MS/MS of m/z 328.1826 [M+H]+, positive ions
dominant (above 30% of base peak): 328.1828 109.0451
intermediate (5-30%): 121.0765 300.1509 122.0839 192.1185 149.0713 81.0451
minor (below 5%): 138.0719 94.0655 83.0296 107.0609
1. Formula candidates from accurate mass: C19H22FN3O (+1.9 ppm), C17H27FNO2P (-3.1 ppm), C18H27ClFNO (-3.7 ppm), C14H25N5O2S (+7.4 ppm), C9H26N7O4P (-9.4 ppm); 29 CHNOPSFCl formulas within 10 ppm
2. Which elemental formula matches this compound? C19H22FN3O
3. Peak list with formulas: 300.1509 C17H19FN3O+; 192.1185 C12H15FN+; 149.0713 C8H9N2O+; 122.0839 C7H10N2+; 121.0765 C7H9N2+; 109.0451 C7H6F+; 81.0451 C4H5N2+
4. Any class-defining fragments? 109.0451 = fluorobenzyl
5. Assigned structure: c1ccc(CN(C(=O)C2CCc3cncn3C2)C2CCC2)c(F)c1
6. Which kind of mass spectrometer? Bruker timsTOF Pro 2
7. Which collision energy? stepped 20/40/60 eV
8. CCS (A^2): 178.5
